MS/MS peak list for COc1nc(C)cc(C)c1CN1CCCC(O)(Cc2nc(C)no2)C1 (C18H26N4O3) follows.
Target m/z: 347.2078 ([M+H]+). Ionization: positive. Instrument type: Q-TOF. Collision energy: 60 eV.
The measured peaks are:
• (77.0398,19%)
• (79.0556,8%) = C6H7+
• (91.0551,13%) = C7H7+
• (92.0505,3%) = C6H6N+
• (93.0710,23%)
• (94.0658,5%) = C6H8N+
• (103.0549,4%) = C8H7+
• (106.0661,13%) = C7H8N+
• (107.0738,35%) = C7H9N+
• (120.0817,100%) = C8H10N+
• (122.0973,40%) = C8H12N+
• (150.0921,38%) = C9H12NO+
CCS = 179.7
